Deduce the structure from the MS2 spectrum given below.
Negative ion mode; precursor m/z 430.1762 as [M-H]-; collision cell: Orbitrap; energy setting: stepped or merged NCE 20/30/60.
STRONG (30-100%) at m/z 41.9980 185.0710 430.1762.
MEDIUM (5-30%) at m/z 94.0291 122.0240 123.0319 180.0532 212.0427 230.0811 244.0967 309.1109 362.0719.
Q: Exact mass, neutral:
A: 431.1845
Q: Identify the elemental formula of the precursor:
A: C25H24N3O4-
Q: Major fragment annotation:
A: 244.0967 C14H14NO3-, 230.0811 C13H12NO3-, 185.0710 C11H9N2O-, 180.0532 C8H8N2O3-, 123.0319 C6H5NO2-, 122.0240 C6H4NO2-, 94.0291 C5H4NO-, 41.9980 CNO-
Q: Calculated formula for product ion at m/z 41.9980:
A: CNO-
Q: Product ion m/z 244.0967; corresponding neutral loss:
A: C11H10N2O
Q: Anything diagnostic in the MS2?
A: 41.9980 = cyanate
Q: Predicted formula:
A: C25H25N3O4
Q: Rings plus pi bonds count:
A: 15
Q: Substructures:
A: amide, methoxy, benzene ring, pyridine, indole
Q: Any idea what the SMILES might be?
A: COc1cccc(COc2cn(C)c(C(=O)NCCc3c[nH]c4ccccc34)cc2=O)c1
